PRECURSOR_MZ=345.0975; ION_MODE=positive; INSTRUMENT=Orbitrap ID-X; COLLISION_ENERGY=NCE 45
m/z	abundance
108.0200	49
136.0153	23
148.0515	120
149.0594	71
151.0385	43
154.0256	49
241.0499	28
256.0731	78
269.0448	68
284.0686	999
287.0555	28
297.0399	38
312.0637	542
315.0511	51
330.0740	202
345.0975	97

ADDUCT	[M+H]+
NEUTRAL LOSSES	CH3 (a methyl radical) to 330.0740
FORMULA	C18H16O7
CLASS	Phenylpropanoids and polyketides > Flavonoids > O-methylated flavonoids
NP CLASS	Shikimates and Phenylpropanoids; Flavonoids
SMILES	COc1ccc(-c2cc(=O)c3c(O)c(OC)c(OC)cc3o2)cc1O
NAME	Eupatorin
